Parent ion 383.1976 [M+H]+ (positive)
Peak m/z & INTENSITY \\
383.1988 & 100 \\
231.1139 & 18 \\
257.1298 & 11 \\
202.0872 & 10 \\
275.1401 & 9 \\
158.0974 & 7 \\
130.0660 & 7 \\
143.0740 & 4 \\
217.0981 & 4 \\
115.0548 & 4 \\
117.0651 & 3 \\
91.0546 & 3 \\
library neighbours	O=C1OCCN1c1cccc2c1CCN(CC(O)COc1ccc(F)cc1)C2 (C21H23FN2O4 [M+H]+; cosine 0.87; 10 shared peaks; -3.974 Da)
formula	C22H26N2O4
smiles	O1CCN(c2cccc3c2CCN(CC(O)COc2ccccc2C)C3)C1=O
instrument	Bruker timsTOF Pro 2
collision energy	20/40/60 eV combined
ccs	192.2
